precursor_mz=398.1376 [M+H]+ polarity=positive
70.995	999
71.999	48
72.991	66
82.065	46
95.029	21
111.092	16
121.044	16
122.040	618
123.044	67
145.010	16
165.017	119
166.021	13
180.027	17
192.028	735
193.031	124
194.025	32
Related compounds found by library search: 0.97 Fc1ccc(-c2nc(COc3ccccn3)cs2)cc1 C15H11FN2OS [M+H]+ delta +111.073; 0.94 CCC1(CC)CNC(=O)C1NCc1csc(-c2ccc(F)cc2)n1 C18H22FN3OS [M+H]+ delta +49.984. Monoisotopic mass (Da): 397.1294. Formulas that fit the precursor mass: C18H24FN3O2S2 (+2.3 ppm), C11H24F4N5O2PS (-5.3 ppm), C11H21FN7O6P (+7.1 ppm), C17H23ClF3NO4 (+8.9 ppm); 140 CHNOPSFCl formulas within 10 ppm. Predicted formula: C18H24FN3O2S2. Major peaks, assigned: 192.028 C10H7FNS+; 82.065 C5H8N+. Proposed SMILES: CCCS(=O)(=O)NC1CCN(Cc2csc(-c3ccc(F)cc3)n2)CC1. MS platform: Bruker timsTOF Pro 2. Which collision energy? 60 eV. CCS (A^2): 197.0.
